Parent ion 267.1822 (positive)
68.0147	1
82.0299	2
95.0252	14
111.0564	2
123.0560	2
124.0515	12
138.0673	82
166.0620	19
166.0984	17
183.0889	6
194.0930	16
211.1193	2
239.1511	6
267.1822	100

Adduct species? [M+H]+
Elemental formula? C13H22N4O2
Key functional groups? amide, pyrimidine
SMILES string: CCOc1cc(N(C)CC(=O)NC(C)(C)C)ncn1
Which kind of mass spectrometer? Bruker timsTOF Pro 2
Energy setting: stepped 20/40/60 eV
Collision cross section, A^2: 168.5
